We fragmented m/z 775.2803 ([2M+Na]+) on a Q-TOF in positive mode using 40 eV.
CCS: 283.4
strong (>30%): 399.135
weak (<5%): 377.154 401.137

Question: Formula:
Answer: C19H24N2O4S
Question: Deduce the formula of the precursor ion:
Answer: C38H48N4NaO8S2+
